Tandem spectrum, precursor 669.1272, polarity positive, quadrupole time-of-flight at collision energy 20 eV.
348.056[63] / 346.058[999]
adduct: [2M+Na]+
formula: C12H13N5O4S
